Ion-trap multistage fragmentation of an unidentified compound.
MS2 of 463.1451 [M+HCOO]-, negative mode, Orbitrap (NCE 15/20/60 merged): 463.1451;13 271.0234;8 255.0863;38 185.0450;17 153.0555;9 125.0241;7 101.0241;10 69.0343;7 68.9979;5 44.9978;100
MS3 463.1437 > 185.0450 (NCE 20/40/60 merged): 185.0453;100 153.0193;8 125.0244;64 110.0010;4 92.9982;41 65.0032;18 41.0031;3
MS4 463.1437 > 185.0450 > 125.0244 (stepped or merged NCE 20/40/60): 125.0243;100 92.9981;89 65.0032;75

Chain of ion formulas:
C19H27O13- -(C11H18O8)-> C8H9O5- -(C2H4O2)-> C6H5O3-
- What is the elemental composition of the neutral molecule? C18H26O11
- Inferred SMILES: C(=O)(OC)C1=COC(OC2OC(CO)C(O)C(O)C2O)C(=CC)C1CC(=O)OC
- Compound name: oleoside dimethyl ester
- Organisms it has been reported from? Fraxinus excelsior, Ligustrum lucidum, among others
